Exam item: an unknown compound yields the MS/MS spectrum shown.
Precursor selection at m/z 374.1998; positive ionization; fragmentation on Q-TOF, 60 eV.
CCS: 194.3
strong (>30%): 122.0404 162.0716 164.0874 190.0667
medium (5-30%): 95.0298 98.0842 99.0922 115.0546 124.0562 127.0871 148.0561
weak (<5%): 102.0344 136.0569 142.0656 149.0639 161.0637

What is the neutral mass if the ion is [M+H]+? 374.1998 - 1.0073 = 373.1925 Da.
My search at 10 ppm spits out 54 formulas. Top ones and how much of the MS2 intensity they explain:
C11H31N7O3S2 -1.2 ppm, 84%
C19H24FN5O2 +3.0 ppm, 99%
C12H32N5O4PS +3.4 ppm, 87%
C14H25ClFN9 +5.3 ppm, 95%
The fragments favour C19H24FN5O2 (+3.0 ppm; RDBE 10).
Product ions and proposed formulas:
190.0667 C11H9FNO+, loss of C8H16N4O
164.0874 C10H11FN+, loss of C9H14N4O2
162.0716 C10H9FN+, loss of C9H16N4O2
122.0404 C7H5FN+, loss of C12H20N4O2
95.0298 C6H4F+, loss of C13H21N5O2
Bond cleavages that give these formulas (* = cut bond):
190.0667 *C(=O)C1CCN(c2ccccc2F)C1
164.0874 *C1CCN(c2ccccc2F)C1
162.0716 *C1CCN(c2ccccc2F)C1
95.0298 *c1ccccc1F
The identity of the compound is Cc1noc(CN2CCN(C(=O)C3CCN(c4ccccc4F)C3)CC2)n1, formula C19H24FN5O2.
